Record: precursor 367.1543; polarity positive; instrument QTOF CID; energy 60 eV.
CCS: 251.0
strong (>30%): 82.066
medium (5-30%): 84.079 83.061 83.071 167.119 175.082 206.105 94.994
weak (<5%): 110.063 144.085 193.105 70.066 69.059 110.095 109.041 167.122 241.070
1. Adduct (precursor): [M+Na]+
2. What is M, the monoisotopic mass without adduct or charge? 344.1649
3. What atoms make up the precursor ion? C18H21FN4NaO2+
4. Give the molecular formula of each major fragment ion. 175.082 C8H12N2NaO+, 84.079 C5H10N+, 83.061 C4H7N2+, 82.066 C5H8N+, 70.066 C4H8N+
5. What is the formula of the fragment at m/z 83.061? C4H7N2+
6. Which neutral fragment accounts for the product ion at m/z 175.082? C10H9FN2O
7. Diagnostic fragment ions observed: 70.066 = pyrrolinium (proline/pyrrolidine immonium)
8. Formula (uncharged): C18H21FN4O2
9. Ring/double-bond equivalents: 10
10. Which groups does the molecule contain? amide, tertiary amine, benzene ring, pyrrolidine, aryl fluoride
11. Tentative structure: C=CCNC(=O)CN1CCCC1c1nc(Cc2ccc(F)cc2)no1
